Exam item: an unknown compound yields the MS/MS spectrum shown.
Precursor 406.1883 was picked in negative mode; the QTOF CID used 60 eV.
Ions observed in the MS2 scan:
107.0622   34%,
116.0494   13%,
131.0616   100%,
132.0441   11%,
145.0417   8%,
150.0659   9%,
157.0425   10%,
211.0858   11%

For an [M-H]- ion, the uncharged species has mass 406.1883 + 1.0073 = 407.1956 Da.
Within 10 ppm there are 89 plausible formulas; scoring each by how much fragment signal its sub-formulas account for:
C22H25N5O3 -0.4 ppm, 100%
C17H26ClN9O +1.7 ppm, 100%
C16H26N9O2P +2.1 ppm, 100%
C17H25F4N5O2 +2.8 ppm, 100%
Tied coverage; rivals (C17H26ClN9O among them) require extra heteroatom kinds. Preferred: C22H25N5O3, -0.4 ppm, RDBE 13.
Given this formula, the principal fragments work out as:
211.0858 C13H11N2O-, loss of C9H13N3O2
157.0425 C9H5N2O-, loss of C13H19N3O2
150.0659 C7H8N3O-, loss of C15H16N2O2
145.0417 C8H5N2O-, loss of C14H19N3O2
131.0616 C8H7N2-, loss of C14H17N3O3
107.0622 C6H7N2-, loss of C16H17N3O3
Annotated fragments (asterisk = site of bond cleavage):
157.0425 *c1nc(Cc2ccccc2)no1
150.0659 *N(*)C(=O)c1n[nH]c2c1CCC2
107.0622 *c1n[nH]c2c1CCC2
Solution: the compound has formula C22H25N5O3 and SMILES COC1(c2nc(Cc3ccccc3)no2)CCN(C(=O)c2n[nH]c3c2CCC3)CC1.
